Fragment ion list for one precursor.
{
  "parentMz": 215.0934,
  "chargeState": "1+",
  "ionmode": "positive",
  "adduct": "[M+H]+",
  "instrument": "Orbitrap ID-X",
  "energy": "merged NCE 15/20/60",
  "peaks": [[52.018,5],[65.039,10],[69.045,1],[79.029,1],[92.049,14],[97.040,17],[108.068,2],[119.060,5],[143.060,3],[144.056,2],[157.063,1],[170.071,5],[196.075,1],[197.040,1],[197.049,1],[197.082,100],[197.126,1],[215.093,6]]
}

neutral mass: 214.0855
precursor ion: C11H11N4O+
fragments: 197.082 C11H9N4+, 170.071 C10H8N3+, 119.060 C7H7N2+, 92.049 C6H6N+
neutral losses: H2O (water) to 197.082; CH3NO (formamide (or NH3 + CO)) to 170.071
formula: C11H10N4O
rdbe: 9
class: Benzenoids > Benzene and substituted derivatives > Anilides
groups: amide; aniline nitrogen; benzene ring
smiles: Nc1ccccc1NC(=O)c1cnccn1
name: BG45
